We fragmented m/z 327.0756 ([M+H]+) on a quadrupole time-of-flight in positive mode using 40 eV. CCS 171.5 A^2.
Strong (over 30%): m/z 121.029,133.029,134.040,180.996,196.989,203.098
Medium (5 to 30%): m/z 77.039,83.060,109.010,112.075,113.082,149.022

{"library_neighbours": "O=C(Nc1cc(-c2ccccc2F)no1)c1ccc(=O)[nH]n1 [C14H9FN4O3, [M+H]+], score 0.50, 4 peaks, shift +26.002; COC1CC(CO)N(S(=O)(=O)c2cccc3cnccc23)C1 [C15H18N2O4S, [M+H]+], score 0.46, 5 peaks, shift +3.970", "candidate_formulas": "C12H14N4O5S (-0.5 ppm), C15H13F3N2OS (-5.4 ppm), C15H16ClFN2OS (+8.4 ppm); 90 CHNOPSFCl formulas within 10 ppm", "formula": "C12H14N4O5S", "fragments": "196.989 C8H5O4S+, 180.996 C8H5O3S+, 133.029 C8H5O2+", "diagnostic_ions": "77.039 = phenyl", "smiles": "Cc1cc(C(=O)O)c(O)c(S(=O)(=O)Nc2nnn(C)c2C)c1", "name": "3-[(1,5-dimethyl-1H-1,2,3-triazol-4-yl)sulfamoyl]-2-hydroxy-5-methylbenzoic acid"}
